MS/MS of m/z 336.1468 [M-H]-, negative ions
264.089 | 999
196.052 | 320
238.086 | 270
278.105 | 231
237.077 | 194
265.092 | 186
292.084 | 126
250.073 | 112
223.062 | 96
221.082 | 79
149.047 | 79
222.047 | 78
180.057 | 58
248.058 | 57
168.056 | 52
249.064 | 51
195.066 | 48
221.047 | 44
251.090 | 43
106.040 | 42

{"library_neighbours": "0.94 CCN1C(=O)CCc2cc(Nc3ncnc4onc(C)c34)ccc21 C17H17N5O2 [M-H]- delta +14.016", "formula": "C18H19N5O2", "fragments": "292.084 C15H10N5O2-; 278.105 C15H12N5O-; 264.089 C14H10N5O-; 250.073 C13H8N5O-; 237.077 C13H9N4O-; 223.062 C12H7N4O-; 221.082 C13H9N4-; 149.047 C6H5N4O-", "smiles": "CCCN1C(=O)CCc2cc(Nc3ncnc4onc(C)c34)ccc21", "instrument": "Bruker timsTOF Pro 2", "collision_energy": "60 eV", "ccs": "186.6"}
